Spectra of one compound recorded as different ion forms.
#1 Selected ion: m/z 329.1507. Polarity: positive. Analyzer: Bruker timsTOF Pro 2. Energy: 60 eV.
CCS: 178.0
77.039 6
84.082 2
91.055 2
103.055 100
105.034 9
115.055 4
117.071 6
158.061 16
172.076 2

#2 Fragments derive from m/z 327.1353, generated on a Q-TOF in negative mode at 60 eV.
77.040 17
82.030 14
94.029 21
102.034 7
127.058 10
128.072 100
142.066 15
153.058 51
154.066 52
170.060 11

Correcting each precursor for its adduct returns 328.1434 from 329.1507 as [M+H]+, 328.1426 from 327.1353 as [M-H]-.
{"formula": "C18H20N2O4", "fragments": "from the [M-H]- precursor, 154.066 C11H8N-, 153.058 C8H9O3-, 128.072 C6H10NO2-, 94.029 C5H4NO-, 77.040 C6H5-", "smiles": "C1CCN(C(=O)CCc2ncc(-c3ccccc3)o2)CC1C(=O)O", "name": "1-[3-(5-phenyl-1,3-oxazol-2-yl)propanoyl]piperidine-3-carboxylic acid"}
